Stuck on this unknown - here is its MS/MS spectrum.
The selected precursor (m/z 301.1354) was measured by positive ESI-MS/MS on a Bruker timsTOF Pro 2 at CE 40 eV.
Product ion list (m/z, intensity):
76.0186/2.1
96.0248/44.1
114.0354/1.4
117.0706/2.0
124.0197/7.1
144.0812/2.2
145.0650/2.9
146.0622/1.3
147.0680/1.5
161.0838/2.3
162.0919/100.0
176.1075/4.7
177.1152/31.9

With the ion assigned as [M+H]+, the free molecule has mass 301.1354 - 1.0073 = 300.1281.
Of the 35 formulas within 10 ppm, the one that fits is C17H17FN2O2 (+2.4 ppm, RDBE 10).
Observed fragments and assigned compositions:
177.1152 C11H15NO+, loss of C6H3FNO
176.1075 C11H14NO+, loss of C6H4FNO
124.0197 C6H3FNO+, loss of C11H15NO
96.0248 C5H3FN+, loss of C12H15NO2
Rough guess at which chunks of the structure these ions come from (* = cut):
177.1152 *N1CCCc2c(C)ccc(OC)c21
176.1075 *N1CCCc2c(C)ccc(OC)c21
124.0197 *C(=O)c1ccc(F)cn1
96.0248 *c1ccc(F)cn1
Annotation: c1cc(C(=O)N2CCCc3c(C)ccc(OC)c32)ncc1F, C17H17FN2O2
